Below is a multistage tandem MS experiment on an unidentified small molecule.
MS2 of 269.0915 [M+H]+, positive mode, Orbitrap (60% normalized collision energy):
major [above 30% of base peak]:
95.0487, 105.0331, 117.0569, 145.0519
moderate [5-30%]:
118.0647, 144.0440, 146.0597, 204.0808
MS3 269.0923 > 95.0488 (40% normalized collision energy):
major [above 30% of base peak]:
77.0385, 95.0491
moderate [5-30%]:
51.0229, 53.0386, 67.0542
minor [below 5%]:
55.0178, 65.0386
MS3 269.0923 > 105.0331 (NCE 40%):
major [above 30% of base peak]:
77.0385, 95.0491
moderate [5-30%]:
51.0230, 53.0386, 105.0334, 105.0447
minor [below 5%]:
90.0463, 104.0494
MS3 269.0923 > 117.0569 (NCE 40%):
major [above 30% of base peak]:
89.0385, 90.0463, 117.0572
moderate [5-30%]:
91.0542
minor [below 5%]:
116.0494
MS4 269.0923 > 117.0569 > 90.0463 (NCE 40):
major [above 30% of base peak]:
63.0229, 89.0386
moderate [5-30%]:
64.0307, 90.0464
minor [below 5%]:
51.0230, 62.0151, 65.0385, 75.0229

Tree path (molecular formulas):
C15H13N2O3+ -(C8H8N2O2)-> C7H5O+
C15H13N2O3+ -(C7H6NO3)-> C8H7N+ -(CHN)-> C7H6+
{"formula": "C15H12N2O3", "smiles": "O=C(C=CNc1cccc([N+](=O)[O-])c1)c1ccccc1"}
